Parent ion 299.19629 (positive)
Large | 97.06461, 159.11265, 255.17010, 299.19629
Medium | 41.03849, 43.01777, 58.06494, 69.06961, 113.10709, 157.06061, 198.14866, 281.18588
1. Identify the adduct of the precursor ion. [M+H]+
2. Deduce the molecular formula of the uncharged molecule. C15H26N2O4
3. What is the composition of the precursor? C15H27N2O4+
4. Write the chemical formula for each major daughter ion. 255.17010 C13H23N2O3+, 198.14866 C11H20NO2+, 159.11265 C7H15N2O2+, 113.10709 C6H13N2+, 97.06461 C6H9O+
5. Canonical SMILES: CC1OC(C)C(C(=O)N2CCCN(CC(=O)O)CC2)C1C
6. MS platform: Orbitrap ID-X
7. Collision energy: stepped or merged NCE 20/30/60
